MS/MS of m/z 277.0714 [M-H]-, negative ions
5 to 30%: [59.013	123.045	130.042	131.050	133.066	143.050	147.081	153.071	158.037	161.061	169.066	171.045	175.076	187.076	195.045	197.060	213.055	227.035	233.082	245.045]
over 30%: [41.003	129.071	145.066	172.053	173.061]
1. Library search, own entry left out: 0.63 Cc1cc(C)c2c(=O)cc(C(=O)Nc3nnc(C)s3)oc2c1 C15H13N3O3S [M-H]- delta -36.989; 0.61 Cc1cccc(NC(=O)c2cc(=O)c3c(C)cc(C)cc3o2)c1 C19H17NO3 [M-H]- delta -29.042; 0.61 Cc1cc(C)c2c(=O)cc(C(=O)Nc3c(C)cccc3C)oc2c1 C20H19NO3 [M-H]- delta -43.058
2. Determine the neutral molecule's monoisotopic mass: 278.0790
3. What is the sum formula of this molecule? C14H14O6
4. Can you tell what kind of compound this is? Benzoic acids and derivatives
5. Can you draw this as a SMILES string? CC12CC(O)C(O)C=C1c1cc(O)cc(O)c1C(=O)O2
6. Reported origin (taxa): Alternaria alternata
7. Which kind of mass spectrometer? Orbitrap ID-X
8. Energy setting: NCE 60%
